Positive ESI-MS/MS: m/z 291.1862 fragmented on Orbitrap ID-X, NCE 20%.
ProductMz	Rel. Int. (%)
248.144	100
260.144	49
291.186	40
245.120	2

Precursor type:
[M+H]+
Formula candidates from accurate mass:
C7H21F3N8O (-0.4 ppm), C17H23FN2O (-1.8 ppm), C20H22N2 (+2.2 ppm), C19H27Cl (-4.2 ppm); 7 CHNOPSFCl formulas within 5 ppm
MolecularFormula:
C20H22N2
Annotate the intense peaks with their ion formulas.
260.144 C19H18N+, 248.144 C18H18N+
Substructures:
tertiary amine, benzene ring, pyridine
Structure, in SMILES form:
C1CC(=C2c3ccccc3CCc3cccnc32)CCN1C
Identify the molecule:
Azatadine
